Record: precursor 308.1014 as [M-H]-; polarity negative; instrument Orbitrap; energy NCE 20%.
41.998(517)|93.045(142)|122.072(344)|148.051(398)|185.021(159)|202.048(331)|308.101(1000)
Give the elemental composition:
C15H14F3N3O
MS2 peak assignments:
185.021 C9H4F3O-, 148.051 C7H6N3O-, 122.072 C6H8N3-, 41.998 CNO-
What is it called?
1-{1H,4H,5H,6H,7H-IMIDAZO[4,5-C]PYRIDIN-5-YL}-2-[3-(TRIFLUOROMETHYL)PHENYL]ETHAN-1-ONE
Candidate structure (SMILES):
O=C(Cc1cccc(C(F)(F)F)c1)N1CCc2nc[nH]c2C1
